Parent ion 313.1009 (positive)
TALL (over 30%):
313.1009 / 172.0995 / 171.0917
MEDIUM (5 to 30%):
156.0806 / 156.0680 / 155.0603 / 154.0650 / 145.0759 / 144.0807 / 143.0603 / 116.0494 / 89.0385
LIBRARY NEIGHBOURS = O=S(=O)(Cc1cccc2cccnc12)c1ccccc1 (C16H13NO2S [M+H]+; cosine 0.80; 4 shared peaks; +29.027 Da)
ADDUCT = [M+H]+
CANDIDATE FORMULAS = C17H13F5 (-0.4 ppm), C17H16N2O2S (+1.2 ppm), C14H20ClF3S (+3.2 ppm), C12H11F3N6O (-3.3 ppm); 28 CHNOPSFCl formulas within 5 ppm
FORMULA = C17H16N2O2S
SMILES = Nc1cccc2c1c1c(n2S(=O)(=O)c2ccccc2)CCC1
INSTRUMENT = Orbitrap ID-X, MSn scans merged into one pseudo-MS2
COLLISION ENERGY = NCE 20/30/40/60 merged
